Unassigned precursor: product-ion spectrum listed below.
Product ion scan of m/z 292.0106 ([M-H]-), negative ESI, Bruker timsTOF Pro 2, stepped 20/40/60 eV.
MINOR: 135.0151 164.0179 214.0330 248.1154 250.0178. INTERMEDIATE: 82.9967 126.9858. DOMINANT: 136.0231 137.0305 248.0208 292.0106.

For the [M-H]- case the neutral comes to 292.0106 + 1.0073 = 293.0179 Da.
Q: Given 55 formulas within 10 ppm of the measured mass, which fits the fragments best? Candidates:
C13H11NO3S2 -0.5 ppm, 76%
C7H10F3NO6S -0.7 ppm, 75%
C7H12N5O2PS2 +3.0 ppm, 63%
Assigned: C13H11NO3S2; ppm error -0.5; rings + double bonds 9.
Product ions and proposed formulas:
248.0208 C12H10NOS2-, loss of carbon dioxide (CO2)
164.0179 C8H6NOS-, loss of C5H4O2S
137.0305 C7H7NS-, loss of C6H3O3S
136.0231 C7H6NS-, loss of C6H4O3S
126.9858 C5H3O2S-, loss of C8H7NOS
82.9967 C4H3S-, loss of C9H7NO3S
Putative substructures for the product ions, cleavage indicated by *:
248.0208 *c1c(NC(=O)c2ccsc2)sc2c1CCC2
137.0305 *Nc1sc2c(c1*)CCC2
136.0231 *Nc1sc2c(c1*)CCC2
82.9967 *c1ccsc1
It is 2-(thiophene-3-amido)-4H,5H,6H-cyclopenta[b]thiophene-3-carboxylic acid, C13H11NO3S2; SMILES string O=C(Nc1sc2c(c1C(=O)O)CCC2)c1ccsc1.
